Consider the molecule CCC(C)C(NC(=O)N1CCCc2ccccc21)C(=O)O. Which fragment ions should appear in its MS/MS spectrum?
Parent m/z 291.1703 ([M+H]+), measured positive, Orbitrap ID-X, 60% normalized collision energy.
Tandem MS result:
115.054 126 C9H7+
117.057 71 C8H7N+
118.065 139 C8H8N+
132.044 999 C8H6NO+
132.081 397 C9H10N+
140.049 25 C10H6N+
142.065 215 C10H8N+
160.076 320 C10H10NO+
